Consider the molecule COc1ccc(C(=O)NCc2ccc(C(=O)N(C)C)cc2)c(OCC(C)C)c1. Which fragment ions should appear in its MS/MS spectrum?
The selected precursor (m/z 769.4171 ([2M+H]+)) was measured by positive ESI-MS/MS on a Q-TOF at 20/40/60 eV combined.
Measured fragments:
<mzs>385.213 151.040 179.118 329.150 207.102 162.092 284.092</mzs>
<intensities>100 41 20 15 13 7 2</intensities>
